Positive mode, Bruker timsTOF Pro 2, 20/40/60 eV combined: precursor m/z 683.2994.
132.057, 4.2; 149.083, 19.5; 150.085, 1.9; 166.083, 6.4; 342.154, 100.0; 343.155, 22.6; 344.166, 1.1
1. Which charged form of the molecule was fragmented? [2M+H]+
2. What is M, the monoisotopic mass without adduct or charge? 341.1463
3. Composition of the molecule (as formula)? C15H18F3N5O
4. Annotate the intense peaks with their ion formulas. 342.154 C15H19F3N5O+, 149.083 C7H9N4+
5. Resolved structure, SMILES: O=C(NCc1nc2cccnc2[nH]1)C1CCCN(CC(F)(F)F)C1
